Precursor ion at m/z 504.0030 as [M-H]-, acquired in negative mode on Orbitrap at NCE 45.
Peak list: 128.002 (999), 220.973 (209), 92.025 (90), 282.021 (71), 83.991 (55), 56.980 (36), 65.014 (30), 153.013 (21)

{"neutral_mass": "505.0102", "fragments": "128.002 C4H3ClN3-, 92.025 C4H2N3-, 83.991 C3H2NS-", "formula": "C17H12Cl2F3N7O2S", "rdbe": "13", "groups": "amide; aniline nitrogen; pyridine; thiazole; pyrimidine; trifluoromethyl; aryl chloride", "smiles": "CC(NC(=O)c1ncnc(N)c1Cl)c1ncc(C(=O)Nc2cc(C(F)(F)F)c(Cl)cn2)s1"}
